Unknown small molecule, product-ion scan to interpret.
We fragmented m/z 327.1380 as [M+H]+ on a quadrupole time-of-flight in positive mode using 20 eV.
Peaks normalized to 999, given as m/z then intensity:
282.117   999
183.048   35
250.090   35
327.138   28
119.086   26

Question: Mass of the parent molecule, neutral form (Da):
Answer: 326.1300
Question: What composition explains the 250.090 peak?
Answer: C13H16NO2S+
Question: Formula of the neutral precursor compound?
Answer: C15H22N2O4S
Question: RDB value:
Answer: 6
Question: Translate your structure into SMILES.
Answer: c1c(C(C)C)cccc1S(=O)(=O)N1CC(OC)CC1C(N)=O
